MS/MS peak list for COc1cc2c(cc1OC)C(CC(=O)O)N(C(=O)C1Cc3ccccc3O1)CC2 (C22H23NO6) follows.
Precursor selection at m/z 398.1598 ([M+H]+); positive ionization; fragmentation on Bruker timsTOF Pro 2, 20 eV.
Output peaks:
strong (>30%): 217.0864 [C13H13O3+] 234.1137 [C13H16NO3+] 338.1392 [C20H20NO4+] 380.1501 [C22H22NO5+]
medium (5-30%): 119.0498 [C8H7O+] 191.1070 [C12H15O2+] 192.1029 [C11H14NO2+] 208.1337 [C12H18NO2+] 219.1020 [C13H15O3+] 262.1084 [C14H16NO4+] 354.1709 [C21H24NO4+] 398.1607 [C22H24NO6+]
CCS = 197.4
